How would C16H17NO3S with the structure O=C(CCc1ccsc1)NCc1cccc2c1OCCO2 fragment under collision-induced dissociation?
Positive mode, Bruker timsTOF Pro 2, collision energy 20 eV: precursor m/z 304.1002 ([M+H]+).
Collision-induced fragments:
medium (5 to 30%) at m/z 139.022 [C7H7OS+]; 168.049 [C8H10NOS+]; 304.101 [C16H18NO3S+].
large (over 30%) at m/z 149.060 [C9H9O2+].
